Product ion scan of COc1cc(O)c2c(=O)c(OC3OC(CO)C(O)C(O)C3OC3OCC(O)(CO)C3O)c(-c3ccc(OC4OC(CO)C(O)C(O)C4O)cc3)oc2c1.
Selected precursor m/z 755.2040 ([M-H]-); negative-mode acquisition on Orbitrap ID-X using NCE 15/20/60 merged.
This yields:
283.0246 | 999; 298.0483 | 471; 593.1513 | 114; 255.0298 | 107; 284.0328 | 89; 299.0564 | 82; 282.9879 | 29
